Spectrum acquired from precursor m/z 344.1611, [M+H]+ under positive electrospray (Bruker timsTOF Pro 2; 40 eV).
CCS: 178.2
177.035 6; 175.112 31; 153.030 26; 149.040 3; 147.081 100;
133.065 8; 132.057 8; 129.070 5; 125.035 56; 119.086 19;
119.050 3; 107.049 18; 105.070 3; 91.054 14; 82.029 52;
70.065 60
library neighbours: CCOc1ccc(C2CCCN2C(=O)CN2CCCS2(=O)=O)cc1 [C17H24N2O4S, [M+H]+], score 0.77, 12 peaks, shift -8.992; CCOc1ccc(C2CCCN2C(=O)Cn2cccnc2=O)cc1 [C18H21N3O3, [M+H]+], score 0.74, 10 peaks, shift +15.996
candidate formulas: C18H21N3O4 (+1.8 ppm), C19H17N7 (-2.1 ppm), C14H25F3NO3P (+4.1 ppm), C10H26ClN7O2S (-5.5 ppm); 50 CHNOPSFCl formulas within 10 ppm
formula: C18H21N3O4
smiles: CCOc1ccc(C2CCCN2C(=O)Cn2ccc(=O)[nH]c2=O)cc1
